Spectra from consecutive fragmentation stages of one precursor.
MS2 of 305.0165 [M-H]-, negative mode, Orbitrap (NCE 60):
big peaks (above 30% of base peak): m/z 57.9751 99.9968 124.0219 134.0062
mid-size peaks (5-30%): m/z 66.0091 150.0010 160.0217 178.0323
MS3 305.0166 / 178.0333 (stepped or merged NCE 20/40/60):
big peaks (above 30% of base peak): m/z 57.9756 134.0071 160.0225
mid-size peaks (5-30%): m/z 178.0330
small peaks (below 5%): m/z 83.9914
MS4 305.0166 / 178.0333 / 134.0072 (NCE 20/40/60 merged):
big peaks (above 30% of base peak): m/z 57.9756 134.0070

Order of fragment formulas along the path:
C12H9N4O2S2-, minus C3HN3OS gives C9H8NOS-, minus C2H4O gives C7H4NS-
Q: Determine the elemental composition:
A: C12H10N4O2S2
Q: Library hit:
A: 2-(3-oxo-3,4-dihydro-2H-1,4-benzothiazin-2-yl)-N-(1,3,4-thiadiazol-2-yl)acetamide
Q: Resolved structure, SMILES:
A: O=C(CC1Sc2ccccc2NC1=O)Nc1nncs1
